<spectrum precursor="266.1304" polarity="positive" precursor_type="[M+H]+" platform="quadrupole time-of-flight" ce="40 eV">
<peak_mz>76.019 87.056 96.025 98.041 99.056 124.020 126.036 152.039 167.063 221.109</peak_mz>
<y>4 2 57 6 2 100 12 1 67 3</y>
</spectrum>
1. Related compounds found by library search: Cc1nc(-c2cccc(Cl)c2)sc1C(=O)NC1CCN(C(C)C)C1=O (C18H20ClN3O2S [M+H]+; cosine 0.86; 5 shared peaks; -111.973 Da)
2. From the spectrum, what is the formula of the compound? C13H16FN3O2
3. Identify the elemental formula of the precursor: C13H17FN3O2+
4. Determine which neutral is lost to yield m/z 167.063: C5H9NO
5. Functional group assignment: amide; lactam; pyridine; piperazine; aryl fluoride
6. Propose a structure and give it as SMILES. CCCC1C(=O)NCCN1C(=O)c1cncc(F)c1
7. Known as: 4-(5-fluoropyridine-3-carbonyl)-3-propylpiperazin-2-one
